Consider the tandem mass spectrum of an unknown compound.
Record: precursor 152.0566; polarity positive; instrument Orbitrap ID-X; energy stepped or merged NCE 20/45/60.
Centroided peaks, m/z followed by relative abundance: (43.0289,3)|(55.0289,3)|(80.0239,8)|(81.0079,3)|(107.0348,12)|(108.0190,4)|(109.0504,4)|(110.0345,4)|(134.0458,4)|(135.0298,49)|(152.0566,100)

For [M+H]+ the neutral molecule weighs 152.0566 - 1.0073 = 151.0493.
2 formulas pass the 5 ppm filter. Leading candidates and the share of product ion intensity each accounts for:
C5H5N5O -0.6 ppm, 100%
C5H13NS2 +2.5 ppm, 53%
m/z 107.0348 cannot arise from C5H13NS2, but from C5H5N5O it is readily C4H3N4+.
C5H5N5O accounts for the largest share of fragment intensity and is selected (-0.6 ppm, RDBE 6).
Fragment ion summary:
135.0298 C5H3N4O+, loss of ammonia (H3N)
134.0458 C5H4N5+, loss of water (H2O)
109.0504 C4H5N4+, loss of CHNO
107.0348 C4H3N4+, loss of CH3NO
Rough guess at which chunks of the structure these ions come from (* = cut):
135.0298 *c1[nH]c(=O)nc2nc[nH]c12
Compound: Isoxanthopterin. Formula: C5H5N5O. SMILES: Nc1[nH]c(=O)nc2nc[nH]c12.
Which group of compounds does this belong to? Organoheterocyclic compounds > Imidazopyrimidines
